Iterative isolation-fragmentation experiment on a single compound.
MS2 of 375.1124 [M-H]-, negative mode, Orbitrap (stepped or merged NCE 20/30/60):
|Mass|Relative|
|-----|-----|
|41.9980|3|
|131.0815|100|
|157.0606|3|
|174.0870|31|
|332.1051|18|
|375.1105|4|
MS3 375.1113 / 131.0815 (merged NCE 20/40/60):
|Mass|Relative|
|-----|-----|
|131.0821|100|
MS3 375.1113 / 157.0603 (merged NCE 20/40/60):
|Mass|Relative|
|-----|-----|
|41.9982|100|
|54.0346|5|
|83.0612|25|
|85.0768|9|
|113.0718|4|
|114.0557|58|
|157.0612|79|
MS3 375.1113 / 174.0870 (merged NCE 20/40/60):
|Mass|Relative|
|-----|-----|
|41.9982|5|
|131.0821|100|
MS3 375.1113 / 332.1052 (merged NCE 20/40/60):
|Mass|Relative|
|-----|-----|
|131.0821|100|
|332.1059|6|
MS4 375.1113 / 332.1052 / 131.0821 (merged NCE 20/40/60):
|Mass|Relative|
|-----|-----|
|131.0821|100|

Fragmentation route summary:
C17H19N4O4S-, minus CHNO gives C16H18N3O3S-, minus C11H7NOS gives C5H11N2O2-
formula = C17H20N4O4S
smiles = NC(=O)NCCCC(NC(=O)Cc1csc(-c2ccccc2)n1)C(=O)O
